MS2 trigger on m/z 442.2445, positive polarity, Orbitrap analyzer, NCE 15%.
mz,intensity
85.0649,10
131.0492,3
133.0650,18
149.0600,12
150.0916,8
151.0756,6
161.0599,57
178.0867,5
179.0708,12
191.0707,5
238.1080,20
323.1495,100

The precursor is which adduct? [M+NH4]+
Formulas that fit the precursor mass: C13H32ClF3N8S (-1.1 ppm), C22H32O8 (+2.3 ppm), C17H34Cl2N6O2 (-3.2 ppm), C20H29FN4O5 (-3.6 ppm); 55 CHNOPSFCl formulas within 5 ppm
Elemental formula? C22H32O8
How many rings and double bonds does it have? 7
From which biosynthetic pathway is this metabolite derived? Terpenoids > Monoterpenoids
Groups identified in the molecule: ester, epoxide
Structure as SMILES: CC(=O)OC1CC2C(COC(=O)CC(C)C)=COC(OC(=O)CC(C)C)C2C12CO2
Which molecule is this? Didrovaltrate
Taxonomic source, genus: Valeriana
